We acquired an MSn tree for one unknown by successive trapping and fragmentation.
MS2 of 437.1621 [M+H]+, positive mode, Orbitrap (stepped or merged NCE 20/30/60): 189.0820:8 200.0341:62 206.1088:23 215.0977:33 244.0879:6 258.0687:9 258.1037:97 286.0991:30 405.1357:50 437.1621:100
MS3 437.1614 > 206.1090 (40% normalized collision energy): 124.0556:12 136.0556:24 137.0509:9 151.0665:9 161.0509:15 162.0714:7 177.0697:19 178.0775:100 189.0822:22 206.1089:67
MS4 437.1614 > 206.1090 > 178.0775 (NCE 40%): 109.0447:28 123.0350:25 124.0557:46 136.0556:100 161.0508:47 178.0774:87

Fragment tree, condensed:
C23H22FN4O4+ -(C12H9NO4)-> C11H13FN3+ -(C2H4)-> C9H9FN3+
Q: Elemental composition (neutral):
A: C23H21FN4O4
Q: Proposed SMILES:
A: Fc1ccc(-c2nn3c(c2CC)NC(=O)C3CC(=O)Nc2ccccc2C(=O)OC)cc1
